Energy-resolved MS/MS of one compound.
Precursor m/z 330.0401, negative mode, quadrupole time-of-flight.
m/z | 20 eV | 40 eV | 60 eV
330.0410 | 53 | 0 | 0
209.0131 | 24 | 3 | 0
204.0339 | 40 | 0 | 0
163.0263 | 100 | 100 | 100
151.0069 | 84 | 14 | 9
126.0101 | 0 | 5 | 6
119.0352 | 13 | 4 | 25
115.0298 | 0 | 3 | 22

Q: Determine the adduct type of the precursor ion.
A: [M-H]-
Q: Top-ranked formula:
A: C14H10ClN5O3
Q: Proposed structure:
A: O=C(Cn1c(-c2ncccn2)noc1=O)Nc1ccccc1Cl
